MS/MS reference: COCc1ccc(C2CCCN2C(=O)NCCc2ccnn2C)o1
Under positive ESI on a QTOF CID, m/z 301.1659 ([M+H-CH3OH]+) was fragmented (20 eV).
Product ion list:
Intense [30-100%]: [150.0923 [C9H12NO+]; 243.1245 [C13H15N4O+]; 301.1663 [C16H21N4O2+]]
Moderate [5-30%]: [109.0768 [C6H9N2+]; 193.0974 [C10H13N2O2+]]
Faint [0-5%]: [175.0873 [C10H11N2O+]; 232.1081; 259.1549 [C14H19N4O+]]
